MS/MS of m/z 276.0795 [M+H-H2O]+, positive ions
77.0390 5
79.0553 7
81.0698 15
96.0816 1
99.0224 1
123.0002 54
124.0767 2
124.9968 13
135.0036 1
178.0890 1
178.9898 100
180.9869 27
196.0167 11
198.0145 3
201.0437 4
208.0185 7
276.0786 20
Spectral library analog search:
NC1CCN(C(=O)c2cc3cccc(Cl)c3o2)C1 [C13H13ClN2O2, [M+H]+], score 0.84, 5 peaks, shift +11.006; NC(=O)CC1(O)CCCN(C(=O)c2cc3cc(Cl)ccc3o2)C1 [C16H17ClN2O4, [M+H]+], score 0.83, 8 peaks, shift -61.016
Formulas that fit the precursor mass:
C14H8FN7 (+0.9 ppm), C15H16ClNO3 (+3.1 ppm), C8H10F3N7O2 (-6.9 ppm), C9H16F4NO3P (+8.2 ppm); 43 CHNOPSFCl formulas within 10 ppm
What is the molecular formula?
C15H16ClNO3
Parent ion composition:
C15H15ClNO2+
Give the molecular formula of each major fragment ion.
178.9898 C9H4ClO2+; 123.0002 C7H4Cl+; 81.0698 C6H9+
Which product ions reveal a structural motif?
77.0390 = phenyl
Proposed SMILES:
O=C(NCC(CO)C1CC1)c1oc2ccccc2c1Cl
Instrument:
Bruker timsTOF Pro 2
Energy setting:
stepped 20/40/60 eV
CCS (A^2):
160.1
